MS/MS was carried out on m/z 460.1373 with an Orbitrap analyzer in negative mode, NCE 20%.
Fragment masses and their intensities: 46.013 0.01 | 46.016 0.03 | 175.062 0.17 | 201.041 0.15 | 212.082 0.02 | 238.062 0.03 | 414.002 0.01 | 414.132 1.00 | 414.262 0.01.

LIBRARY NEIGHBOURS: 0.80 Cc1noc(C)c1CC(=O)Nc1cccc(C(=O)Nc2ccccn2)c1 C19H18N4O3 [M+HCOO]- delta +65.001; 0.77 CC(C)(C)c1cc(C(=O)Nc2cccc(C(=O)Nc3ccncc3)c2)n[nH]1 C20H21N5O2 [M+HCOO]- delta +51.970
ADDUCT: [M+HCOO]-
NEUTRAL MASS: 415.1393
CANDIDATE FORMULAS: C17H22FN3O8 (0.0 ppm), C21H17N7O3 (-0.5 ppm), C19H30NO3PS2 (-3.3 ppm), C14H22FN9OS2 (+4.4 ppm); 80 CHNOPSFCl formulas within 5 ppm
FORMULA: C21H17N7O3
PRECURSOR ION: C22H18N7O5-
FRAGMENTS: 414.132 C21H16N7O3-, 201.041 C9H5N4O2-, 175.062 C8H7N4O-
NEUTRAL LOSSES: CH2O2 (formic acid from the adduct) to 414.132
SMILES: Cc1c(C(=O)Nc2cccc(C(=O)Nc3ccncc3)c2)cnn1-c1ccc(=O)[nH]n1
